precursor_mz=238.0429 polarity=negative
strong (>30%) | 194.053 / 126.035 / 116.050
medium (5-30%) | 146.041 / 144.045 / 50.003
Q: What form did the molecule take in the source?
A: [M-H]-
Q: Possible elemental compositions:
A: C15H10ClN (0.0 ppm), C10H7F2N3O2 (-1.9 ppm), C6H14N3O3PS (+3.5 ppm), C11H11FNO2P (-4.0 ppm); 8 CHNOPSFCl formulas within 5 ppm
Q: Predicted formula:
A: C10H7F2N3O2
Q: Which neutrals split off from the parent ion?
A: CO2 (carbon dioxide) to 194.053
Q: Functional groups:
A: carboxylic acid; benzene ring
Q: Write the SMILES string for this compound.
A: O=C(O)c1nnn(-c2ccccc2)c1C(F)F
Q: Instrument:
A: Orbitrap ID-X, MSn scans merged into one pseudo-MS2
Q: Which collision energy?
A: stepped or merged NCE 15/20/40/60
